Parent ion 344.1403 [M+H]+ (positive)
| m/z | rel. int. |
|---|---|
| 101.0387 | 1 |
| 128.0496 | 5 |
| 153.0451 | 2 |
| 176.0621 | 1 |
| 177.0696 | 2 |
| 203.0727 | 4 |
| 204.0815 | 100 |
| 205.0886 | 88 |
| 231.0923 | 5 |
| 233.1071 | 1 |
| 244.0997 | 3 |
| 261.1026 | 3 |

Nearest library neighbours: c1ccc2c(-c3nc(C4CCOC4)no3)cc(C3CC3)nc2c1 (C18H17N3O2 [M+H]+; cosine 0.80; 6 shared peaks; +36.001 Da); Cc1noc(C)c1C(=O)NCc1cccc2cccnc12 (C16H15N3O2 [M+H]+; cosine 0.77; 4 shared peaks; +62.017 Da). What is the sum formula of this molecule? C21H17N3O2. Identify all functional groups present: amide, benzene ring, pyridine. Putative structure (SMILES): Cc1cc(CNC(=O)c2cc(-c3ccccc3)nc3ccccc23)no1. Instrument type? Bruker timsTOF Pro 2. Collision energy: 60 eV. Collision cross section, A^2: 186.6.
